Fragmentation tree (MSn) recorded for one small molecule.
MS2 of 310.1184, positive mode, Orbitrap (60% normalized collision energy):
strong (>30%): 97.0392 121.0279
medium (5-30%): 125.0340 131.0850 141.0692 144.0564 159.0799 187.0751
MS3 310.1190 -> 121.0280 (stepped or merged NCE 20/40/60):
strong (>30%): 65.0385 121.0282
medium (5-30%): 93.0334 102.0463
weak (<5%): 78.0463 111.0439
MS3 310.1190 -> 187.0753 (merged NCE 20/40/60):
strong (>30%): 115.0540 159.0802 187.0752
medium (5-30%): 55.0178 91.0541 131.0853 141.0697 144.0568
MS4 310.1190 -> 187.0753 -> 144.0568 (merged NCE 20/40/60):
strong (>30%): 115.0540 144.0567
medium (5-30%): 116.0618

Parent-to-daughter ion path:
C17H16N3O3+ -(C10H11N3O)-> C7H5O2+
C17H16N3O3+ -(C5H5N3O)-> C12H11O2+ -(C2H3O)-> C10H8O+
{"adduct": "[M+H]+", "formula": "C17H15N3O3", "smiles": "O=C(c1cnccn1)N1CCC2(CC(=O)c3ccccc3O2)C1"}
